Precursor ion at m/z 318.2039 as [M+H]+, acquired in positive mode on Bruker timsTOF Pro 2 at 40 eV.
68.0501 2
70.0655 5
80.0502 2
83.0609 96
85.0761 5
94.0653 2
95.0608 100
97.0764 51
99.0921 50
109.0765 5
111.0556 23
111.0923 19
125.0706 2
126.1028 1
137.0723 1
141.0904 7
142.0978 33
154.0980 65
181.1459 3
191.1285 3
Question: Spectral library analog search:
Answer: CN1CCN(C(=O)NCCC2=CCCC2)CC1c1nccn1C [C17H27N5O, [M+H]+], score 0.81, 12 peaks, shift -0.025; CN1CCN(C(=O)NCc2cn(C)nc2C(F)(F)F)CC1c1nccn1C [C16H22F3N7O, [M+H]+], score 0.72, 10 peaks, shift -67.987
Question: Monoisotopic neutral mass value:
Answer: 317.1964
Question: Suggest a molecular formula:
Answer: C15H23N7O
Question: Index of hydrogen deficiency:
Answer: 8
Question: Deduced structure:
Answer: Cc1n[nH]cc1CNC(=O)N1CCN(C)C(c2nccn2C)C1
